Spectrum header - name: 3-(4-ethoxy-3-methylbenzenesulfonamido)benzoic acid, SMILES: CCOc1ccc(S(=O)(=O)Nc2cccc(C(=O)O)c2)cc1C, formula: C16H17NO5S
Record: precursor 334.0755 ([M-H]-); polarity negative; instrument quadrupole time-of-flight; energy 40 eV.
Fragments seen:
```
  261.047 (73)
  199.043 (24)
  197.085 (100)
  196.077 (22)
  183.012 (5)
  171.012 (17)
  170.074 (7)
  170.004 (13)
  168.997 (39)
  157.066 (4)
  154.010 (5)
  135.082 (4)
  135.045 (10)
  122.037 (18)
  121.029 (4)
  107.050 (3)
  106.042 (9)
  105.035 (17)
  92.050 (3)
  91.043 (6)
```
